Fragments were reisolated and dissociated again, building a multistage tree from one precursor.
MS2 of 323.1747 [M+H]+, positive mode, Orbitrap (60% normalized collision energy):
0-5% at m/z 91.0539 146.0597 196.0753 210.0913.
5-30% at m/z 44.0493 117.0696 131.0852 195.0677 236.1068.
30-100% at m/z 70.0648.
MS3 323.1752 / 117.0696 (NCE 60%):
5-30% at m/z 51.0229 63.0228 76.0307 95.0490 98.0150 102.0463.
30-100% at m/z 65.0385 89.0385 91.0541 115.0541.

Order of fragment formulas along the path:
C20H23N2O2+, minus C11H14N2O2 gives C9H9+
What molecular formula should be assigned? C20H22N2O2
Identify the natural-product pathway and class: Alkaloids; Tryptophan alkaloids; Corynanthe type
Compound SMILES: C=CC12CN(C)C3C4COC(CC41)C1(C(=O)Nc4ccccc41)C32
Structure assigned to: Gelsemine
Genus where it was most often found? Gelsemium
